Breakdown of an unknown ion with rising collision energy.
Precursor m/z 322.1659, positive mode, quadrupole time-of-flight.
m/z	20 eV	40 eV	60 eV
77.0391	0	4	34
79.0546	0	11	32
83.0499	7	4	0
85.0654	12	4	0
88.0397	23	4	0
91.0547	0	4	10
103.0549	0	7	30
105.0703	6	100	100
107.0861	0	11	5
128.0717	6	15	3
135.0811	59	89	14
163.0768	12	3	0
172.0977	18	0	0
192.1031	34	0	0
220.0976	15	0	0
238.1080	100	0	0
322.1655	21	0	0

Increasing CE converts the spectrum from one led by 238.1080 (C12H16NO4+) to one led by 105.0703 (C8H9+).
What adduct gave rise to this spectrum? [M+H]+. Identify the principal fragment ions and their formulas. 238.1080 C12H16NO4+; 220.0976 C12H14NO3+; 192.1031 C11H14NO2+; 172.0977 C8H14NO3+; 163.0768 C10H11O2+; 135.0811 C9H11O+; 128.0717 C6H10NO2+; 107.0861 C8H11+. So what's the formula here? C17H23NO5. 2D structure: Cc1ccc(OCC(=O)N(CC(=O)O)C2CCOCC2)c(C)c1. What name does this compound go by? 2-[2-(2,4-dimethylphenoxy)-N-(oxan-4-yl)acetamido]acetic acid.
